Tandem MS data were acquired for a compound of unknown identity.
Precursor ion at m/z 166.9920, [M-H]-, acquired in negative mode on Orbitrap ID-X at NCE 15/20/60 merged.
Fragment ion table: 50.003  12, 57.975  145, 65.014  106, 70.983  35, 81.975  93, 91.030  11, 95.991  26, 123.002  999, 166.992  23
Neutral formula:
C6H4N2O2S
Give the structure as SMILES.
c12cncn1c(C(=O)O)cs2
Name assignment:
imidazo[4,3-b][1,3]thiazole-3-carboxylic acid
